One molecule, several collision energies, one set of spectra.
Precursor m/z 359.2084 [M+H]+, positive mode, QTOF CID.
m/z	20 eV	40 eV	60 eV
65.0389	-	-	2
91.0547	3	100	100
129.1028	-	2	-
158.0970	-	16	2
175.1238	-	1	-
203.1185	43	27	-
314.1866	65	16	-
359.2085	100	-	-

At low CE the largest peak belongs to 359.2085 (C19H27N4O3+); by high CE, 91.0547 (C7H7+) is largest.
- Fragmentation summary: 314.1866 C18H24N3O2+; 203.1185 C12H15N2O+; 158.0970 C11H12N+; 91.0547 C7H7+
- Chemical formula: C19H26N4O3
- Give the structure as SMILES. CN1CCN(C(=O)C2CCC(C(N)=O)N2Cc2ccccc2)CCC1=O
